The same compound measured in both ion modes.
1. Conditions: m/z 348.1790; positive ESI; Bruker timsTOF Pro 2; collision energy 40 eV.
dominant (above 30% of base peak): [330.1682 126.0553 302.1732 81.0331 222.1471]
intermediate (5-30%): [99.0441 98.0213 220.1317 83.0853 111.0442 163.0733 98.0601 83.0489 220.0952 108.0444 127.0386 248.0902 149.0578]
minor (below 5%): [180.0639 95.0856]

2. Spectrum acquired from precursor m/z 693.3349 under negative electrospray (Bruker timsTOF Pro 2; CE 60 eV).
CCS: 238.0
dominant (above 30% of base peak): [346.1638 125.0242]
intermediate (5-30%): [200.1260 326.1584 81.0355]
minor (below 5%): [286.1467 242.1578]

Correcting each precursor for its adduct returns 347.1717 from 348.1790 as [M+H]+, 347.1711 from 693.3349 as [2M-H]-.
1. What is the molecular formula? C17H24F3NO3
2. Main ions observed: from the [2M-H]- precursor, 346.1638 C17H23F3NO3-; 200.1260 C11H16F2N-; 125.0242 C6H5O3-
3. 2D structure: O=C(CC1(C(=O)O)CC1)N1CC(C2CCCCC2)CC1C(F)(F)F
